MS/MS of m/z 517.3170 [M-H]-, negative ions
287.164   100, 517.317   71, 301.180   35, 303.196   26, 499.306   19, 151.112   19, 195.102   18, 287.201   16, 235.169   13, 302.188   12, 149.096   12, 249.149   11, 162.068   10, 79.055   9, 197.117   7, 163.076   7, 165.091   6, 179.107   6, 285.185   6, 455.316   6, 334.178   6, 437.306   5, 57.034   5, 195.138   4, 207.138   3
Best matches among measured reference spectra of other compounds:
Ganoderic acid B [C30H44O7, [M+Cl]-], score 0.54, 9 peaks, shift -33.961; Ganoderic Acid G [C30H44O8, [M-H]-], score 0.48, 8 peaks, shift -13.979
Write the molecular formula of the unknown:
C30H46O7
Write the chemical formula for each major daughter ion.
499.306 C30H43O6-; 303.196 C19H27O3-; 301.180 C19H25O3-; 287.164 C18H23O3-; 151.112 C10H15O-
In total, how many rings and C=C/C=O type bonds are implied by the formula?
8
SMILES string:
CC(CC(=O)CC(C)C1CC(O)C2(C)C3=C(C(=O)CC12C)C1(C)CCC(O)C(C)(C)C1CC3O)C(=O)O
What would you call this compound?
Ganoderic Acid C2
Which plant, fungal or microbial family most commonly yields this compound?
Ganodermataceae
MS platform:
Orbitrap ID-X
Which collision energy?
stepped or merged NCE 20/45/60
